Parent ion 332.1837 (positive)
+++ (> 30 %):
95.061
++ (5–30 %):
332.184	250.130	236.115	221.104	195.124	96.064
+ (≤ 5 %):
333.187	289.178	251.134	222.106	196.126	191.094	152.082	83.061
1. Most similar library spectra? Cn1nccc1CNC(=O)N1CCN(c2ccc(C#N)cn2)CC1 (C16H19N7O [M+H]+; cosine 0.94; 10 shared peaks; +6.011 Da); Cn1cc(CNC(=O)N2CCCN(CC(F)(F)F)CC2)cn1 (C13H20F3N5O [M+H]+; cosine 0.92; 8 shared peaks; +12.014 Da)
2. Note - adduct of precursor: [M+H]+
3. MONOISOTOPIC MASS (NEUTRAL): 331.1757
4. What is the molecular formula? C15H21N7O2
5. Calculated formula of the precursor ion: C15H22N7O2+
6. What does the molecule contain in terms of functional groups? methoxy; urea; piperazine; pyrazole; pyrimidine
7. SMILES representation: COc1ccnc(N2CCN(C(=O)NCc3cnn(C)c3)CC2)n1
8. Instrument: Bruker timsTOF Pro 2
9. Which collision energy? 20 eV
10. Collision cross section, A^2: 166.8
